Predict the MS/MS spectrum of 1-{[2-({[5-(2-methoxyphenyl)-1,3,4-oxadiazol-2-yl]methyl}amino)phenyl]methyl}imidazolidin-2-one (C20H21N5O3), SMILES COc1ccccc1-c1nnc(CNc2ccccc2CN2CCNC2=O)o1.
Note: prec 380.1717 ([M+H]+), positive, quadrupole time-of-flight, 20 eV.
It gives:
strong (>30%): 294.124 [C17H16N3O2+]
medium (5-30%): 282.124 [C16H16N3O2+] 204.113 [C11H14N3O+] 189.066 [C10H9N2O2+] 177.066 [C9H9N2O2+] 120.081 [C8H10N+] 118.065 [C8H8N+] 99.056 [C4H7N2O+]
weak (<5%): 380.172 [C20H22N5O3+]
